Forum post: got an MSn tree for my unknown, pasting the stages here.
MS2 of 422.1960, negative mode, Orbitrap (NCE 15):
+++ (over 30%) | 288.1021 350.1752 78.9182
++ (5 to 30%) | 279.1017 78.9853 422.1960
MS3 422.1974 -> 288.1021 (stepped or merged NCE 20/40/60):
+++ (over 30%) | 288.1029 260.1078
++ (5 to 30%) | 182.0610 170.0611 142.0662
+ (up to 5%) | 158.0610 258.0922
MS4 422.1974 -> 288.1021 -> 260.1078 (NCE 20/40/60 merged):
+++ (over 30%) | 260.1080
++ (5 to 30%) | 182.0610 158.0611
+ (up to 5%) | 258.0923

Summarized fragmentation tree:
C25H28NO5- -(C6H14O3)-> C19H14NO2- -(CO)-> C18H14NO-
adduct: [M-H]-
formula: C25H29NO5
smiles: COCCCNC(=O)C(C)Oc1cc(C)cc2oc(=O)c(Cc3ccccc3)c(C)c12
